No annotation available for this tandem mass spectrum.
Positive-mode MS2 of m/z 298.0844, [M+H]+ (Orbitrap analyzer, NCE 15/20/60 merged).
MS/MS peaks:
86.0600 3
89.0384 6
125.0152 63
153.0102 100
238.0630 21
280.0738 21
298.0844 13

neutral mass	297.0768
formula	C14H16ClNO4
groups	carboxylic acid, amide, benzene ring, morpholine, aryl chloride
name	2-[4-(2-chloro-3-methylbenzoyl)morpholin-3-yl]acetic acid
smiles	c1(Cl)c(C)cccc1C(=O)N1CCOCC1CC(=O)O
